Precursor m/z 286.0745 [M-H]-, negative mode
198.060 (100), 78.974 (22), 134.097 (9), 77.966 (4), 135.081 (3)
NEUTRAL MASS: 287.0827
CANDIDATE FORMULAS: C9H15F2NO7 (+0.4 ppm), C10H14ClF4N3 (+1.9 ppm), C12H17NO5S (-3.4 ppm), C7H16Cl2FN7 (-3.7 ppm), C11H15FN3O3P (-6.0 ppm); 33 CHNOPSFCl formulas within 10 ppm
FORMULA: C12H17NO5S
PRECURSOR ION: C12H16NO5S-
FRAGMENTS: 198.060 C9H12NO2S-, 78.974 HNO2S-, 77.966 NO2S-
SMILES: Cc1cc(C)c(S(=O)(=O)NCC(O)C(=O)O)c(C)c1
INSTRUMENT: Bruker timsTOF Pro 2
COLLISION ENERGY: 40 eV
CCS: 163.3
